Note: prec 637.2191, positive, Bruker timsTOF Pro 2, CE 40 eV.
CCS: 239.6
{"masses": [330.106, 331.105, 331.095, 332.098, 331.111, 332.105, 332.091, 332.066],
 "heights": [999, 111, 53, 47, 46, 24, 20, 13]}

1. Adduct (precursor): [2M+Na]+
2. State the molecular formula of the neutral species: C15H18FN3OS
